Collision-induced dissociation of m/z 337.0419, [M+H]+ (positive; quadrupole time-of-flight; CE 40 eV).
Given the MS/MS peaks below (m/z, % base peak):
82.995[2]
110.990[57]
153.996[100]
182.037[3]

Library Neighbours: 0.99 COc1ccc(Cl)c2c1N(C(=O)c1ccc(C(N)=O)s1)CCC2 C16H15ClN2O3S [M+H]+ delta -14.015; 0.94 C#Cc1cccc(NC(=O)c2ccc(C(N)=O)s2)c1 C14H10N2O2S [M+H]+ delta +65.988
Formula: C15H13ClN2O3S
Fragments: 153.996 C6H4NO2S+; 110.990 C5H3OS+
Smiles: c12cccc(Cl)c1OC(C)CN2C(=O)c1ccc(C(N)=O)s1
